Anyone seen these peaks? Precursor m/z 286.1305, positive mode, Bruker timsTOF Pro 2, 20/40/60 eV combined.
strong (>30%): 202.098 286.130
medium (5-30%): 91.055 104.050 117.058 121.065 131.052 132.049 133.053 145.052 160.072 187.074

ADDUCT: [M+H]+
NEUTRAL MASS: 285.1226
CANDIDATE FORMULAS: C14H15N5O2 (+2.3 ppm), C8H17F2N5O4 (-5.7 ppm), C9H15F4N5O (+6.8 ppm); 22 CHNOPSFCl formulas within 10 ppm
FORMULA: C14H15N5O2
GROUPS: methoxy; benzene ring
SMILES: CCc1nc(Cn2cc(-c3ccccc3OC)nn2)no1
